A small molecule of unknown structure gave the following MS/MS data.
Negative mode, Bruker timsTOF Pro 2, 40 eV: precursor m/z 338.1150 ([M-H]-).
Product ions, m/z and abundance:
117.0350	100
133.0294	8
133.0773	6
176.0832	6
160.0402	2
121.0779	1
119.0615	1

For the [M-H]- case the neutral comes to 338.1150 + 1.0073 = 339.1223 Da.
Formula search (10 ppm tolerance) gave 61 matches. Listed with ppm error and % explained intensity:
C11H17N9O2S -0.9 ppm, 100%
C18H17N3O4 +1.1 ppm, 100%
C15H18FN3O5 -2.3 ppm, 100%
C13H18ClN7O2 +3.6 ppm, 100%
Fragment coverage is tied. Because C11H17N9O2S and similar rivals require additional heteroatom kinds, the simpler C18H17N3O4 is chosen (+1.1 ppm; RDBE 12).
Breaking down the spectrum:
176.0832 C9H10N3O-, loss of C9H6O3
133.0773 C8H9N2-, loss of C10H7NO4
117.0350 C8H5O-, loss of C10H11N3O3
Annotated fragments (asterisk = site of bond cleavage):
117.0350 *c1coc2ccccc12
Annotation: O=C(O)c1cn[nH]c1C1CCCCN1C(=O)c1coc2ccccc12, C18H17N3O4
